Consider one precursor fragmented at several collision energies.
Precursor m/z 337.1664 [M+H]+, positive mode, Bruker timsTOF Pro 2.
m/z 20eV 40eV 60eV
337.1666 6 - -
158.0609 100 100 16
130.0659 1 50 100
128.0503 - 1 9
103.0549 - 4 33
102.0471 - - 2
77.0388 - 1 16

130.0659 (C9H8N+) becomes the base peak at high energy, while 158.0609 (C10H8NO+) holds that role at low energy.
- Major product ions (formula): 158.0609 C10H8NO+; 130.0659 C9H8N+; 77.0388 C6H5+
- So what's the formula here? C19H20N4O2
- Write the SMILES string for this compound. Cn1ccc2c(C(=O)N3CCCC3c3noc(C4CC4)n3)cccc21
